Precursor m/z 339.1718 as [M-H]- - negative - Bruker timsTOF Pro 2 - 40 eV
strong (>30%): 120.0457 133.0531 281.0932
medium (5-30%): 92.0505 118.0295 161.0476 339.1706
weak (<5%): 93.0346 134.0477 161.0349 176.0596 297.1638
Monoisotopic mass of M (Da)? 340.1787. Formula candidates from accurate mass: C20H24N2O3 (+1.1 ppm), C17H25FN2O4 (-2.2 ppm), C16H20N8O (+9.0 ppm); 42 CHNOPSFCl formulas within 10 ppm. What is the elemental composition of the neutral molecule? C20H24N2O3. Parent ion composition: C20H23N2O3-. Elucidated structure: COc1ccc(C(NC(=O)c2ccc(NC(C)=O)cc2)C(C)C)cc1.
